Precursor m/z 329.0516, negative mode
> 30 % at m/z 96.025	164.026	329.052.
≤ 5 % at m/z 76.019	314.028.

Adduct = [M-H]-
Neutral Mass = 330.0587
Formula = C15H11FN4O2S
Smiles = COc1cccc(-c2nsc(NC(=O)c3ccncc3F)n2)c1
Instrument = Bruker timsTOF Pro 2
Collision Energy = 20/40/60 eV combined
Ccs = 177.0
